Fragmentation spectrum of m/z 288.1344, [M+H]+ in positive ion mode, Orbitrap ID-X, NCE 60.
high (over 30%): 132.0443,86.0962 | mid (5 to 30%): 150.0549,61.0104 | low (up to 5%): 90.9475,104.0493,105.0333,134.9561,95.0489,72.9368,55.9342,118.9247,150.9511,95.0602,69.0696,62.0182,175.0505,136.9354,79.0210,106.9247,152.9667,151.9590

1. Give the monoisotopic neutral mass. 287.1270
2. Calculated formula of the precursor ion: C15H18N3O3+
3. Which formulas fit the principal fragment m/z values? 95.0489 C6H7O+, 86.0962 C5H12N+
4. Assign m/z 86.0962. C5H12N+
5. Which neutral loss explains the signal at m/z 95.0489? C9H11N3O2
6. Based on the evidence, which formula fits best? C15H17N3O3
7. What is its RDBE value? 9
8. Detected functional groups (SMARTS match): amide, benzene ring, piperidine, pyrimidine
9. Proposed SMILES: O=C(Cn1c(=O)[nH]c(=O)c2ccccc21)N1CCCCC1
